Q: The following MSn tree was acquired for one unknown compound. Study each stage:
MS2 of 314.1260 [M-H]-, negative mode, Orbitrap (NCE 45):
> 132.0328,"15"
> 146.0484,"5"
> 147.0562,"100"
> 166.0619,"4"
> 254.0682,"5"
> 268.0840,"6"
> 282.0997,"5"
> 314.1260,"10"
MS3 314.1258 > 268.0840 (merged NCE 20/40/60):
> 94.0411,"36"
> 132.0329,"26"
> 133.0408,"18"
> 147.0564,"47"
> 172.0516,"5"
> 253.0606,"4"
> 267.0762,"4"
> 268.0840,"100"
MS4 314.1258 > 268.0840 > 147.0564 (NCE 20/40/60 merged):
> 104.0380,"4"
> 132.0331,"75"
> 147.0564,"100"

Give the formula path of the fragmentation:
C15H16N5O3- -(C2H6O)-> C13H10N5O2- -(C5H3N3O)-> C8H7N2O-
- What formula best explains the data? C15H17N5O3
- Compound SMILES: COCCn1ccc(NC(=O)c2ccc3c(c2)[nH]c(=O)n3C)n1
